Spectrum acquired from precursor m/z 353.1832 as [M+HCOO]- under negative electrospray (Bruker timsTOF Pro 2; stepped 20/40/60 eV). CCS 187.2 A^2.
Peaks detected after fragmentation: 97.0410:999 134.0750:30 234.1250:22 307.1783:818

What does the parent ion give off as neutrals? CH2O2 (formic acid from the adduct) to 307.1783
Top-ranked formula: C15H24N4O3
Library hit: N-cyclopropyl-2-{1-[(5-ethyl-1,2,4-oxadiazol-3-yl)methyl]piperidin-4-yl}-2-hydroxyacetamide
Structure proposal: CCc1nc(CN2CCC(C(O)C(=O)NC3CC3)CC2)no1
